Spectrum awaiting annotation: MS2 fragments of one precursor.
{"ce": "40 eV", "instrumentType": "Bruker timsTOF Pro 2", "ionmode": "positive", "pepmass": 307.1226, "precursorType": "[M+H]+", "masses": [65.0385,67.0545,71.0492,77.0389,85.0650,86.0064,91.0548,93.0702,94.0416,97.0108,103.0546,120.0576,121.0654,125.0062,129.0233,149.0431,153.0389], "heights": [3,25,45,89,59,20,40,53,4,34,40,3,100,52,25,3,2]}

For [M+H]+ the neutral molecule weighs 307.1226 - 1.0073 = 306.1153.
Elemental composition C14H18N4O2S (+0.9 ppm, RDBE 8), picked from 42 formulas within 10 ppm.
Candidate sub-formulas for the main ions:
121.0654 C8H9O+, loss of C6H10N4OS
93.0702 C7H9+, loss of C7H10N4O2S
85.0650 C5H9O+, loss of C9H10N4OS
77.0389 C6H5+, loss of C8H14N4O2S; phenyl
71.0492 C4H7O+, loss of C10H12N4OS
Possible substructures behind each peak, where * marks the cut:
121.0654 *CCOc1ccccc1
85.0650 *CC1CCCO1
77.0389 *c1ccccc1
71.0492 *C1CCCO1
Structure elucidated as c1(OCCSc2nnnn2CC2CCCO2)ccccc1; its formula is C14H18N4O2S.
